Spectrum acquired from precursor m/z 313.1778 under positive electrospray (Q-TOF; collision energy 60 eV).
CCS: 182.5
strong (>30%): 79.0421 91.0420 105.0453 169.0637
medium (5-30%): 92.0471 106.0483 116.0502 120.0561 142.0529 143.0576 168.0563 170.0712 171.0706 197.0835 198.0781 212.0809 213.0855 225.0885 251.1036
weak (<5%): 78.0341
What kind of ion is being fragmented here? [M+H]+. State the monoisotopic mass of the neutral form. 312.1699. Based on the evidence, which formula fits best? C16H20N6O. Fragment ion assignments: 251.1036 C13H11N6+; 225.0885 C11H9N6+; 198.0781 C10H8N5+; 197.0835 C11H9N4+; 79.0421 C5H5N+. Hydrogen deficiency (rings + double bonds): 10. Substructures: alcohol; pyridine. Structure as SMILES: CC(C)CC(O)CNc1ccc2nnc(-c3ccncc3)n2n1. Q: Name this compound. 4-methyl-1-{[3-(pyridin-4-yl)-[1,2,4]triazolo[4,3-b]pyridazin-6-yl]amino}pentan-2-ol.
